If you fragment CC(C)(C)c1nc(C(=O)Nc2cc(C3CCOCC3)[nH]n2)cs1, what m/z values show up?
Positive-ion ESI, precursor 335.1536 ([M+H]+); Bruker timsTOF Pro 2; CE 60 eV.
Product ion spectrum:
mz,intensity
83.991,126
111.986,309
125.031,64
168.049,999
234.071,50
261.081,61
287.098,331
301.113,645
317.144,212
